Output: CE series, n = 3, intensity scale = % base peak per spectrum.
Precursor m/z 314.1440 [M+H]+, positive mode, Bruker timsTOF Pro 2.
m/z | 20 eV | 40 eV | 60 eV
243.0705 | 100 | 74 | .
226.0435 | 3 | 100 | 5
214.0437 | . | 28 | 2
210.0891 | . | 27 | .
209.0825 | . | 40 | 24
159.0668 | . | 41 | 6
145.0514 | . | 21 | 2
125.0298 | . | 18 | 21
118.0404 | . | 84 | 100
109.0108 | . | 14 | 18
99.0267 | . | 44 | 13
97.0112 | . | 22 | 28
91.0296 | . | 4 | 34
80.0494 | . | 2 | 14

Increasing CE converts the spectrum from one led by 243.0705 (C12H11N4S+) to one led by 118.0404 (C6H4N3+).
- Write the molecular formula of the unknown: C16H19N5S
- Structure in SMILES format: c1cc(C#N)c(N)nc1NCC(c1cccs1)N1CCCC1
